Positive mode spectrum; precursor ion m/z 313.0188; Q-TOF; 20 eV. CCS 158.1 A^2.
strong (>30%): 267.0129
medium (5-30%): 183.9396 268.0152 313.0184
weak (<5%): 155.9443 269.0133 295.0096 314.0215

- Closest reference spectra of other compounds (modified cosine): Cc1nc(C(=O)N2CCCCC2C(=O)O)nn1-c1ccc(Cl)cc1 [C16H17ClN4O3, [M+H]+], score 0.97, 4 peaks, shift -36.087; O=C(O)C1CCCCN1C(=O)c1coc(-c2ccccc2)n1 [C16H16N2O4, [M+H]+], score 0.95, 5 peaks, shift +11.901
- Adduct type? [M+H]+
- Neutral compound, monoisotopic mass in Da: 312.0110
- Based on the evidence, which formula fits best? C12H13BrN2O3
- Determine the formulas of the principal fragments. 267.0129 C11H12BrN2O+; 183.9396 C6H3BrNO+; 155.9443 C5H3BrN+
- Loss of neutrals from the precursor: CH2O2 (formic acid (or H2O + CO)) to 267.0129
- Which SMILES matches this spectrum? C1CCCN(C(=O)c2ccc(Br)cn2)C1C(=O)O
